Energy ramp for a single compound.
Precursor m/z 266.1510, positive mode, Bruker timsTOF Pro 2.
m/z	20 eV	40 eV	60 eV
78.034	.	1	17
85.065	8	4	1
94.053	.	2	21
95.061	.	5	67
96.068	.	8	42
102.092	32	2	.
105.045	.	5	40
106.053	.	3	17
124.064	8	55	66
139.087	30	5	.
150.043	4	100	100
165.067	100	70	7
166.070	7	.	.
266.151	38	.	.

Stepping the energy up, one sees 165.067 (C8H9N2O2+) lose its lead to 150.043 (C7H6N2O2+).
Question: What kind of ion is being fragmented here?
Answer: [M+H]+
Question: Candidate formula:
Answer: C13H19N3O3
Question: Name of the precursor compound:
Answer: 1-(2-methoxy-5-methylpyridin-3-yl)-3-[(oxolan-2-yl)methyl]urea
Question: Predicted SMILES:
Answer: N(C(=O)NCC1CCCO1)c1cc(C)cnc1OC
